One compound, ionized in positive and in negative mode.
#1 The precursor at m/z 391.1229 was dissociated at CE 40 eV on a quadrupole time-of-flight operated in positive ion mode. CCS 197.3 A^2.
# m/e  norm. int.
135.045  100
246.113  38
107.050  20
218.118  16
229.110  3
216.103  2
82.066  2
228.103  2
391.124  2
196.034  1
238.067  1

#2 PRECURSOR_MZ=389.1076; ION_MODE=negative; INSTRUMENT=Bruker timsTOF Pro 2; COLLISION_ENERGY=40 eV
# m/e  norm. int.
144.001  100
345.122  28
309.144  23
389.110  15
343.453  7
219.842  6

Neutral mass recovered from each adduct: 390.1156 from 391.1229 as [M+H]+; 390.1149 from 389.1076 as [M-H]-.
Elemental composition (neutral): C20H20ClFN2O3. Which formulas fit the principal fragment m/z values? from the [M+H]+ precursor, 246.113 C14H16NO3+. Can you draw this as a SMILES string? O=C(O)c1ccc(CN2CCC(C(=O)Nc3ccc(F)c(Cl)c3)CC2)cc1.
